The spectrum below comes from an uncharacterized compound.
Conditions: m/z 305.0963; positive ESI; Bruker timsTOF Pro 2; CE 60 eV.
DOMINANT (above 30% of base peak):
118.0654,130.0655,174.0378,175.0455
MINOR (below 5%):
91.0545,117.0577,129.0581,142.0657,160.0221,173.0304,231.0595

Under [M+H]+, neutral M equals 305.0963 - 1.0073 = 304.0890 Da.
59 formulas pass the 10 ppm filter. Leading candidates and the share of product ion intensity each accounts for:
C10H11F3N6O2 -1.8 ppm, 100%
C15H16N2O3S +2.8 ppm, 100%
C11H15F2N4O2P -3.4 ppm, 100%
C13H13FN6S -5.3 ppm, 100%
C9H17N6O2PS +6.2 ppm, 100%
Fragment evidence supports C15H16N2O3S and C10H11F3N6O2 equally; accepted formula C15H16N2O3S at +2.8 ppm with RDBE 9.
Fragments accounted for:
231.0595 C12H11N2OS+, loss of C3H6O2
175.0455 C10H9NS+, loss of C5H8NO3
174.0378 C10H8NS+, loss of C5H9NO3
Annotated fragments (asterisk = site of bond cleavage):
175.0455 *c1ccc(-c2ccncc2C)s1
174.0378 *c1ccc(-c2ccncc2C)s1
It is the C15H16N2O3S compound drawn as Cc1cnccc1-c1ccc(C(=O)N2CC(O)(CO)C2)s1.
